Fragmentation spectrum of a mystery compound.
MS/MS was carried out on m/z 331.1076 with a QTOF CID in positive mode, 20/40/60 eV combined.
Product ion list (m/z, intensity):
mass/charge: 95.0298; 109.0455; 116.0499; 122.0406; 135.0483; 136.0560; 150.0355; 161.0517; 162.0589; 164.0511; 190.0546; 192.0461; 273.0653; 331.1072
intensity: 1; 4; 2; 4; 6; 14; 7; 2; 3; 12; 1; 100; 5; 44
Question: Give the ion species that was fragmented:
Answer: [M+H]+
Question: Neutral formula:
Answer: C15H14F4N2O2
Question: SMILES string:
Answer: C=CCN(CC(F)(F)F)C(=O)c1cc2c(cc1F)NC(=O)CC2
Question: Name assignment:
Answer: 7-fluoro-2-oxo-N-(prop-2-en-1-yl)-N-(2,2,2-trifluoroethyl)-1,2,3,4-tetrahydroquinoline-6-carboxamide
